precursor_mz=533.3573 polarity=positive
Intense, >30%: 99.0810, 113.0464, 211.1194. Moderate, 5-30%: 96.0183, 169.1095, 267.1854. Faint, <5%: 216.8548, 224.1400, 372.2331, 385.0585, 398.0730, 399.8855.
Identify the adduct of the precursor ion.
[2M+H]+
Give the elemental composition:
C13H22N4O2
Structure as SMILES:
CC1(NC(=O)c2ncn(C(C)(C)C)n2)CCCOC1
Instrument:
Bruker timsTOF Pro 2
Energy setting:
60 eV
Collision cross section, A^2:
236.4
